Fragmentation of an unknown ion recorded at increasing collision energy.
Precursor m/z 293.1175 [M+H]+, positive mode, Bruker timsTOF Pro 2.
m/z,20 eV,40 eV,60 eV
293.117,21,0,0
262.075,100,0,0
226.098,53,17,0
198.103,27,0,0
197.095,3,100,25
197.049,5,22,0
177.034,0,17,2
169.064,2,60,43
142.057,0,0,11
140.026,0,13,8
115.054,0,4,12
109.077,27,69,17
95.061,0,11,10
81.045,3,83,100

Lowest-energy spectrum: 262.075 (C13H13ClN3O+) on top. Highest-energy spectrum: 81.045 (C4H5N2+) on top.
FORMULA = C14H17ClN4O
SMILES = CCn1nccc1CNc1cc(C(=O)NC)ccc1Cl
